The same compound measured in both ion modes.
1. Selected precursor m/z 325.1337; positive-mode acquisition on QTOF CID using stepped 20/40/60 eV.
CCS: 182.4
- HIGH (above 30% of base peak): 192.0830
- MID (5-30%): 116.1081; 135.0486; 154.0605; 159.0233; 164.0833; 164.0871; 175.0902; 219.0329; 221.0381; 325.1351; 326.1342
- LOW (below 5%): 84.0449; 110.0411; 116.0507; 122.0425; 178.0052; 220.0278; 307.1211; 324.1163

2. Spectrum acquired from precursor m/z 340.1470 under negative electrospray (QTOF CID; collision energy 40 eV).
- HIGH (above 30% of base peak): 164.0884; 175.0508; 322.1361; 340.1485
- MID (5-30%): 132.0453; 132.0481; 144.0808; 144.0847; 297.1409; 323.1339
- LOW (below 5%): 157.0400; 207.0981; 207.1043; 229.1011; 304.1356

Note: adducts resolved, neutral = 341.1530 from 325.1337 as [M+H-NH3]+; 341.1543 from 340.1470 as [M-H]-.
Question: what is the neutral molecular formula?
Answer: C19H20FN3O2
Question: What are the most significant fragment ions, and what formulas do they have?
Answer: from the [M+H-NH3]+ precursor, 192.0830 C11H11FNO+; 164.0871 C10H11FN+; 135.0486 C8H6FN+; 110.0411 C6H5FN+
Question: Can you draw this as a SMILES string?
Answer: Cc1c(NC(=O)c2ccc(N3CCCC3)c(F)c2)cccc1C(N)=O
